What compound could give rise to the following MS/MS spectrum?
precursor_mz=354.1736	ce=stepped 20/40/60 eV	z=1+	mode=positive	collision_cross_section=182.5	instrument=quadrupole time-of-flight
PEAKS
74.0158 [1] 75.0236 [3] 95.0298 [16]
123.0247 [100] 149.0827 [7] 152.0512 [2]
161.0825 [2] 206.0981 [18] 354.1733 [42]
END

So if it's [M+H]+, the molecule itself is 354.1736 - 1.0073 = 353.1663 Da.
formula_candidates=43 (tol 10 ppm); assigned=C19H20FN5O; error=+3.2 ppm; rdbe=12
Here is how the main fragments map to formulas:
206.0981 C12H13FNO+, loss of C7H8N4
149.0827 C7H9N4+, loss of C12H12FNO
123.0247 C7H4FO+, loss of C12H17N5
95.0298 C6H4F+, loss of C13H17N5O
Pieces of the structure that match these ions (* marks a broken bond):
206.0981 *C1CCN(C(=O)c2ccccc2F)CC1
149.0827 *Nc1nnc(C)c(C)c1C#N
123.0247 *C(=O)c1ccccc1F
95.0298 *c1ccccc1F
Pretty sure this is Cc1nnc(NC2CCN(C(=O)c3ccccc3F)CC2)c(C#N)c1C - formula checks out as C19H20FN5O.
